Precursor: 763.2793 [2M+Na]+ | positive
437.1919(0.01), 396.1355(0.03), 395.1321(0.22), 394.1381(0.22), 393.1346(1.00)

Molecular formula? C21H23ClN2O2
Instrument: Bruker timsTOF Pro 2
Collision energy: 20 eV
CCS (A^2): 268.8
